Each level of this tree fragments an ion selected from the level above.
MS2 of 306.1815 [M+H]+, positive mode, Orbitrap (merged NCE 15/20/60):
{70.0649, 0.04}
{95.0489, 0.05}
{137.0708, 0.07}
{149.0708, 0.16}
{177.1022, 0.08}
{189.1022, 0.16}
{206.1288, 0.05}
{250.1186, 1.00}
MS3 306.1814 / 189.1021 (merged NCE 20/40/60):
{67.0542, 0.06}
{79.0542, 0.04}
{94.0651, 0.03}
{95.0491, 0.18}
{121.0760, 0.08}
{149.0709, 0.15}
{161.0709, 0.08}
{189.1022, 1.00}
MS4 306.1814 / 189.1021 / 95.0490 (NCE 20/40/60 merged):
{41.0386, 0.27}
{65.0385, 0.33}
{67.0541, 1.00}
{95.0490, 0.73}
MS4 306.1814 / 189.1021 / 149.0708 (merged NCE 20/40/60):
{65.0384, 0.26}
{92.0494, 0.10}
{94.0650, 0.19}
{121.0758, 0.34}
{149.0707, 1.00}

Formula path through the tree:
C16H24N3O3+, minus C5H11NO2 gives C11H13N2O+, minus C3H4 gives C8H9N2O+
1. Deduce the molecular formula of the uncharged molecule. C16H23N3O3
2. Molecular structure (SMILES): CC(C)(C)OC(=O)N1CC(Cn2nc3c(cc2=O)CCC3)C1
